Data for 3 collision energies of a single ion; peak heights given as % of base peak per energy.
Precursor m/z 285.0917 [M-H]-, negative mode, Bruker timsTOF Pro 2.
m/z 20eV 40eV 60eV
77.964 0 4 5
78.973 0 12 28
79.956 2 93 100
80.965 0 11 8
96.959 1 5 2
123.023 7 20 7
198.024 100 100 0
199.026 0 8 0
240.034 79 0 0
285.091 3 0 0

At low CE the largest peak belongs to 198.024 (C8H8NO3S-); by high CE, 79.956 (O3S-) is largest.
{"formula": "C12H18N2O4S", "name": "3-[(dimethylsulfamoyl)amino]-3-(4-methylphenyl)propanoic acid", "smiles": "Cc1ccc(C(CC(=O)O)NS(=O)(=O)N(C)C)cc1"}
